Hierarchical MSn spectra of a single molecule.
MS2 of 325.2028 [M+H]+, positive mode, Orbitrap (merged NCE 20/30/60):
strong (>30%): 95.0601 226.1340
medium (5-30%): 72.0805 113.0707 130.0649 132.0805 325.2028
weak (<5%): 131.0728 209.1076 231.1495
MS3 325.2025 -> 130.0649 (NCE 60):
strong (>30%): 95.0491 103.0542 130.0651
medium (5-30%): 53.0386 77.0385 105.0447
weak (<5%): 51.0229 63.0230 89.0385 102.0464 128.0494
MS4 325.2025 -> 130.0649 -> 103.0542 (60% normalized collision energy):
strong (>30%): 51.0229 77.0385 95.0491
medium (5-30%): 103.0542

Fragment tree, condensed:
C19H25N4O+ -(C10H17N3O)-> C9H8N+ -(CHN)-> C8H7+
{"formula": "C19H24N4O", "smiles": "Cc1cc(CN2Cc3ccccc3CC2C(=O)N2CCCC2)n[nH]1"}
